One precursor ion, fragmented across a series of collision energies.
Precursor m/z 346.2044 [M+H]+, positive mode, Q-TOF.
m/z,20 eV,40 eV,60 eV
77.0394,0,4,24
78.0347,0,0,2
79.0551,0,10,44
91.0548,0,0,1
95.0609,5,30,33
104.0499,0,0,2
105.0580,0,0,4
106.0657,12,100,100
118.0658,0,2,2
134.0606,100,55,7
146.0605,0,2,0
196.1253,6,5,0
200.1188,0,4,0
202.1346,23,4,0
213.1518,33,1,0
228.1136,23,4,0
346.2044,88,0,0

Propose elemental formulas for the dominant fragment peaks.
228.1136 C13H14N3O+, 213.1518 C10H18FN4+, 134.0606 C8H8NO+, 95.0609 C5H7N2+
Best-fit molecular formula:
C18H24FN5O
Inferred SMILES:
Cn1nccc1CN1CC(F)CC1CNC(=O)c1cc[nH]c1C1CC1
